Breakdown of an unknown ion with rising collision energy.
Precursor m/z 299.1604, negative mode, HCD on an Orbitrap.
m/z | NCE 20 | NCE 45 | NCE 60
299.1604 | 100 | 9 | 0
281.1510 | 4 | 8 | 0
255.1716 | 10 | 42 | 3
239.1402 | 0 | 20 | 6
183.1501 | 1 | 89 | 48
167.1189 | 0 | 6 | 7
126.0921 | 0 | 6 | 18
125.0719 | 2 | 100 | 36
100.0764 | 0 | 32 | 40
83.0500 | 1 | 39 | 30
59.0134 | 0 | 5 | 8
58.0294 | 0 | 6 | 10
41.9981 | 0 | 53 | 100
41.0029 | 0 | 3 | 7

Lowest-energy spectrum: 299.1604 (C14H23N2O5-) on top. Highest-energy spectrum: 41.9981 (CNO-) on top.
1. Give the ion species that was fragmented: [M-H]-
2. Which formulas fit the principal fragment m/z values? 255.1716 C13H23N2O3-, 239.1402 C12H19N2O3-, 183.1501 C10H19N2O-, 126.0921 C7H12NO-, 125.0719 C6H9N2O-, 100.0764 C5H10NO-, 83.0500 C5H7O-, 41.9981 CNO-
3. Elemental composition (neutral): C14H24N2O5
4. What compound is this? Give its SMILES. CCOC(=O)N1CCC(NC(=O)CC(C)CC(=O)O)CC1
